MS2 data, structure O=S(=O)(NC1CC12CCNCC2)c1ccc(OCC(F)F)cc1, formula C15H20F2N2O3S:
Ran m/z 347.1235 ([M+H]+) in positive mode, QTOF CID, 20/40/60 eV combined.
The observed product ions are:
| m/z | rel. int. |
|---|---|
| 347.1243 | 100 |
| 110.0966 | 19 |
| 221.0086 | 10 |
| 109.0887 | 8 |
| 105.0699 | 8 |
| 108.0812 | 8 |
| 157.0465 | 6 |
| 82.0652 | 6 |
| 83.0297 | 5 |
| 96.0810 | 5 |
| 81.0701 | 4 |
| 173.0420 | 4 |
| 109.0451 | 4 |
| 111.0241 | 4 |
| 94.0653 | 4 |
| 92.0259 | 4 |
| 77.0388 | 4 |
| 185.0524 | 3 |
| 79.0547 | 3 |
| 98.0974 | 3 |
